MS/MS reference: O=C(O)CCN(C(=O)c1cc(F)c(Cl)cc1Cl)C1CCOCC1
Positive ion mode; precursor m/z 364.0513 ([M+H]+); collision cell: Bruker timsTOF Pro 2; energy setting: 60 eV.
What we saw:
peak_list = {83.050: (6, "C5H7O+"), 142.946: 5, 162.952: (59, "C6H2Cl2F+"), 190.948: (100, "C7H2Cl2FO+")}
